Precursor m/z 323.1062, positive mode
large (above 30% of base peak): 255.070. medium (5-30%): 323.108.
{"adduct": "[M+NH4]+", "formula": "C15H15NO4S", "smiles": "OC(CNC(=O)c1ccc2c(c1)OCO2)c1sccc1C", "instrument": "Orbitrap ID-X", "collision_energy": "NCE 20"}
